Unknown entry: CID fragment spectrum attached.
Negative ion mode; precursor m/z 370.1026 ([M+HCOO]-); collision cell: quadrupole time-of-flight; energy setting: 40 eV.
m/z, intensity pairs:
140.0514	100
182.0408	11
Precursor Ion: C16H15F3N3O4-
Fragments: 140.0514 C7H7FNO-
Formula: C15H14F3N3O2
Groups: urea; benzene ring; pyridine; aryl fluoride
Smiles: O=C(NCc1ccncc1)NCc1c(F)cccc1OC(F)F
